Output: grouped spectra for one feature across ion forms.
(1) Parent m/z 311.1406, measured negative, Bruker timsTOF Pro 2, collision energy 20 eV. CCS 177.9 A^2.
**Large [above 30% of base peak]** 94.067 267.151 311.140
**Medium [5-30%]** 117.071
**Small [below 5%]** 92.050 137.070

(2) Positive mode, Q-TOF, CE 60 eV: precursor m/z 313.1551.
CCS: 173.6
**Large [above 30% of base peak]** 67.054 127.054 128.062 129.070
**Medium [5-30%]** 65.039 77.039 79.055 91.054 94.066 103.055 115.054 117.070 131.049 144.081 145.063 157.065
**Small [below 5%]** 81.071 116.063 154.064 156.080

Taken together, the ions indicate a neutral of 312.1479 from 311.1406 as [M-H]-; 312.1478 from 313.1551 as [M+H]+.
formula	C18H20N2O3
fragments	from the [M-H]- precursor, 267.151 C17H19N2O-, 137.070 C7H9N2O-, 117.071 C9H9-, 94.067 C6H8N-
smiles	N#CC1(C(=O)N2CC(C(=O)O)C(c3ccccc3)C2)CCCC1
